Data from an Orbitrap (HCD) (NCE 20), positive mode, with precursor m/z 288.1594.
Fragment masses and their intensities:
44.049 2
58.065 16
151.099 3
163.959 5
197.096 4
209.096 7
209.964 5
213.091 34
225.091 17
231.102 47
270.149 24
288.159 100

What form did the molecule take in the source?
[M+H]+
Monoisotopic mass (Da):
287.1521
Which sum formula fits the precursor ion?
C17H22NO3+
Assign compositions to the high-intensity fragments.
270.149 C17H20NO2+, 231.102 C14H15O3+, 225.091 C15H13O2+, 213.091 C14H13O2+, 58.065 C3H8N+
Which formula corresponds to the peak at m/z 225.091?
C15H13O2+
What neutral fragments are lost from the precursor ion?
H2O (water) to 270.149
What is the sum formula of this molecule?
C17H21NO3
From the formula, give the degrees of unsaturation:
8
What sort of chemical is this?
Alkaloids and derivatives > Amaryllidaceae alkaloids > Galanthamine-type amaryllidaceae alkaloids
Compound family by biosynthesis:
Alkaloids; Tyrosine alkaloids; Amarylidaceae alkaloids
Functional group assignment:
alcohol, methoxy, tertiary amine, benzene ring
Deduced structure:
COc1ccc2c3c1OC1CC(O)C=CC31CCN(C)C2
Can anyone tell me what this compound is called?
galanthamine
